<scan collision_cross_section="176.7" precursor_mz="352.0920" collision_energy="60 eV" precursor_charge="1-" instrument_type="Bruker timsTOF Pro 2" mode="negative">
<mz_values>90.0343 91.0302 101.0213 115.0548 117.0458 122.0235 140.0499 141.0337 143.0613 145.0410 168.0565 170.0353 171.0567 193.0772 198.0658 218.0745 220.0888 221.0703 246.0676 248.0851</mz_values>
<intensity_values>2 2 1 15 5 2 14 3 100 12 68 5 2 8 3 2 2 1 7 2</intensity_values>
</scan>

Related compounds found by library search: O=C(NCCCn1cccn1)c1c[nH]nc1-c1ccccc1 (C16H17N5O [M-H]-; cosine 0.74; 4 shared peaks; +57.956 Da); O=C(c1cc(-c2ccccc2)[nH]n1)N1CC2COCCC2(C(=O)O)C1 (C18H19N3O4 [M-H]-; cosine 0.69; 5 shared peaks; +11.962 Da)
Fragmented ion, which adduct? [M-H]-
Candidate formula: C16H14F3N3O3
Key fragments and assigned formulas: 246.0676 C15H8N3O-; 198.0658 C11H8N3O-; 168.0565 C10H6N3-; 143.0613 C9H7N2-
Moieties: carboxylic acid, amide, benzene ring, pyrrolidine, pyrazole, trifluoromethyl
Deduced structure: O=C(O)C1CN(C(=O)c2cc(-c3ccccc3)[nH]n2)CC1C(F)(F)F
